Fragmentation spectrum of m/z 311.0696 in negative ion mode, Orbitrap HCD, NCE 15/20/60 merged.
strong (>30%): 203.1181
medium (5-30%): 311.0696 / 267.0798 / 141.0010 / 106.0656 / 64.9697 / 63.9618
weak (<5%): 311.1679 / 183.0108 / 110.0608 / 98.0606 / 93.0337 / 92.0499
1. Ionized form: [M-H]-
2. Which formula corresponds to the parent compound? C13H16N2O5S
3. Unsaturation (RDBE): 7
4. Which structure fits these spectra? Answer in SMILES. OC(=O)c1ccccc1S(=O)(=O)N1CCCC1C(=O)NC
